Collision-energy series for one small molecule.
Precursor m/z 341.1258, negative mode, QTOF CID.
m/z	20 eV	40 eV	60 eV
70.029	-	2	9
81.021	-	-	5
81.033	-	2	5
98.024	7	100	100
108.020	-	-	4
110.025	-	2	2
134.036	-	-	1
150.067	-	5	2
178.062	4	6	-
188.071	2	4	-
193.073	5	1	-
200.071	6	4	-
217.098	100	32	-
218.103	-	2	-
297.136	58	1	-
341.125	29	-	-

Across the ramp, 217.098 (C12H13N2O2-) is the base peak at the low end and 98.024 (C4H4NO2-) at the high end.
ADDUCT	[M-H]-
FORMULA	C17H18N4O4
SMILES	O=C(O)Cn1ccc(NC(=O)C2CC(=O)N(Cc3ccccc3)C2)n1
